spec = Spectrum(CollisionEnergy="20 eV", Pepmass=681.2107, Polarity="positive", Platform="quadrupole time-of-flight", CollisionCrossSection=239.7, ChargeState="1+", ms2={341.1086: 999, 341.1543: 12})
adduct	[2M+H]+
neutral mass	340.1005
formula	C14H17FN4O3S
